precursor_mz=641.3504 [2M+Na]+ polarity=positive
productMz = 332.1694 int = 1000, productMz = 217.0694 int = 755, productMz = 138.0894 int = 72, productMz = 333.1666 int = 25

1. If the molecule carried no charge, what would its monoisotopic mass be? 309.1801
2. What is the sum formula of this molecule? C14H23N5O3
3. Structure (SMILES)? COc1ncnc(N(C)C)c1NC(=O)N1CC(C)OC(C)C1
4. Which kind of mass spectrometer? Bruker timsTOF Pro 2
5. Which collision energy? 40 eV
6. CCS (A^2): 250.1
